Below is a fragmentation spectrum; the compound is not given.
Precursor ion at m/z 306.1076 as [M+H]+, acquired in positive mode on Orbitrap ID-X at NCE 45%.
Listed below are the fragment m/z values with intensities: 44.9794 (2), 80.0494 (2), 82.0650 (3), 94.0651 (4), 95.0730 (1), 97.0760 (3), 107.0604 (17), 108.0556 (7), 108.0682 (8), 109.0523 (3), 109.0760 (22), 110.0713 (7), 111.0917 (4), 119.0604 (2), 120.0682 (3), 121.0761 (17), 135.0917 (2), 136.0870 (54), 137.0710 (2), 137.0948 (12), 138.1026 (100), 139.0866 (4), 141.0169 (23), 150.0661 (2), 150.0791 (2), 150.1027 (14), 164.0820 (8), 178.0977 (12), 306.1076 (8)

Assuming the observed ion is [M+H]+, M is 306.1076 - 1.0073 = 305.1003 Da.
formula_candidates=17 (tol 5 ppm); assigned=C15H16FN3OS; error=+1.7 ppm; rdbe=9
MS2 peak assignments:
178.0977 C9H12N3O+, loss of C6H5FS
150.1027 C8H12N3+, loss of C7H5FOS
141.0169 C7H6FS+, loss of C8H11N3O
138.1026 C7H12N3+, loss of C8H5FOS
137.0948 C7H11N3+, loss of C8H6FOS
136.0870 C7H10N3+, loss of C8H7FOS
121.0761 C7H9N2+, loss of C8H8FNOS
109.0760 C6H9N2+, loss of C9H8FNOS
107.0604 C6H7N2+, loss of C9H10FNOS
Pieces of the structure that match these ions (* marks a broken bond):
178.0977 *CC(=O)Nc1c2c(nn1C)CCC2
141.0169 *CSc1ccc(F)cc1
138.1026 *Nc1c2c(nn1C)CCC2
137.0948 *Nc1c2c(nn1C)CCC2
It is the C15H16FN3OS compound drawn as Cn1nc2c(c1NC(=O)CSc1ccc(F)cc1)CCC2.
